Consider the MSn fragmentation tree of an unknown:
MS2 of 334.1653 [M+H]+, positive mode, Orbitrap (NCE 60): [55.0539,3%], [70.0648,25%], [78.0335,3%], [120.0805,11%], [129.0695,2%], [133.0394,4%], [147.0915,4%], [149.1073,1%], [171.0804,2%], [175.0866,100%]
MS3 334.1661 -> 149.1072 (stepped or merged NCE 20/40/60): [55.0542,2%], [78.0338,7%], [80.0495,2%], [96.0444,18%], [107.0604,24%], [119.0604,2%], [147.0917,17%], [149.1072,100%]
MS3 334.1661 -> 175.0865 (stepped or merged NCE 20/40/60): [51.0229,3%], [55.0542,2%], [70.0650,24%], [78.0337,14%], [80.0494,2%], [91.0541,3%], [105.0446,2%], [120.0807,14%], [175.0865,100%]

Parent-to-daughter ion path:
C19H20N5O+ -(C10H7N3O)-> C9H13N2+
C19H20N5O+ -(C9H9N3)-> C10H11N2O+
Q: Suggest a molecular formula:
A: C19H19N5O
Q: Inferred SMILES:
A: O=C(Nc1cccc(-c2ccn[nH]2)c1)c1ccc(N2CCCC2)nc1
